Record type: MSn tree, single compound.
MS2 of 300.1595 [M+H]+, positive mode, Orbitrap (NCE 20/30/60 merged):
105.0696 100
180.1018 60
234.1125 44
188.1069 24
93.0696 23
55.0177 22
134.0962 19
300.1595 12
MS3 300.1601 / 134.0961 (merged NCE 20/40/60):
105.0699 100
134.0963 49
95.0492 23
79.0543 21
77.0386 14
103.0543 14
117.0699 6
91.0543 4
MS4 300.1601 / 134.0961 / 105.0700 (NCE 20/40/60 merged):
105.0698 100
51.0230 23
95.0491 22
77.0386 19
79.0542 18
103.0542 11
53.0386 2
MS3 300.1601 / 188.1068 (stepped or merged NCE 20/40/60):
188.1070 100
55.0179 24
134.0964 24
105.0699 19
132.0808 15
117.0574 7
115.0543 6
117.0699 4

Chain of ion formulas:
C18H22NO3+, minus C9H10O3 gives C9H12N+, minus CH3N gives C8H9+
C18H22NO3+, minus C6H8O2 gives C12H14NO+
1. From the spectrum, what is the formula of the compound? C18H21NO3
2. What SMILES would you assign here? O=C(O)CN(CCc1ccccc1)C(=O)C1CC2C=CC1C2
